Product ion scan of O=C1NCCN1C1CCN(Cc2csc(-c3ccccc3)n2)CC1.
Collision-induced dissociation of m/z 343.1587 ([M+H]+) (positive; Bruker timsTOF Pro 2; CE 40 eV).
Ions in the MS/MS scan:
343.159 Th / 2 (C18H23N4OS+), 257.112 Th / 4 (C15H17N2S+)
174.038 Th / 100 (C10H8NS+), 125.072 Th / 3 (C6H9N2O+)
104.050 Th / 6 (C7H6N+), 70.996 Th / 3
